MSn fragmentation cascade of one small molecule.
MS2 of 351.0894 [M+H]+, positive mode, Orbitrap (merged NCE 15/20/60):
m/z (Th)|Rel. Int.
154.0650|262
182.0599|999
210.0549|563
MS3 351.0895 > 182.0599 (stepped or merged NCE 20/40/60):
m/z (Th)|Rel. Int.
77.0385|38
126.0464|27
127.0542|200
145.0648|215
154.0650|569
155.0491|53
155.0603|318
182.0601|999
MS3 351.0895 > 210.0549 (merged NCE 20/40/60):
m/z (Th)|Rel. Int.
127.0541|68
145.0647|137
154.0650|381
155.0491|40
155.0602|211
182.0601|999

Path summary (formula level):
C20H16ClN2O2+ -(C8H8ClNO)-> C12H8NO+
C20H16ClN2O2+ -(C7H8ClN)-> C13H8NO2+
Which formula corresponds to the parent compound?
C20H15ClN2O2
Any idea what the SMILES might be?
Cc1cc(Cl)ccc1NC(=O)CN1C(=O)c2cccc3cccc1c23
